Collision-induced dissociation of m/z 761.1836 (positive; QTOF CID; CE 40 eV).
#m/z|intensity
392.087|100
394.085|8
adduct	[2M+Na]+
neutral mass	369.0970
formula	C13H18F3N3O4S
